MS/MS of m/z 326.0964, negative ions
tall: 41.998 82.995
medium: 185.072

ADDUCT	[M-H]-
FORMULA	C17H17N3O2S
DIAGNOSTIC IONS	41.998 = cyanate
GROUPS	amide, benzene ring, thiophene
SMILES	CC(=NNC(=O)c1cccs1)c1cccc(NC(=O)C2CC2)c1
INSTRUMENT	Orbitrap ID-X
COLLISION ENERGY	NCE 60
